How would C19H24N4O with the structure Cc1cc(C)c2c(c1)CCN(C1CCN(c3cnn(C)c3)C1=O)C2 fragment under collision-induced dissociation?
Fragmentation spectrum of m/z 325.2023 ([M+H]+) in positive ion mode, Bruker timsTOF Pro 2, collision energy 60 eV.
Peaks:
+++ above 30% of base peak: 95.0615 108.0565 110.0723 129.0706 136.0515 164.0827
++ 5-30%: 91.0553 105.0709 122.0722 133.1020 136.0875 144.0941 146.0978
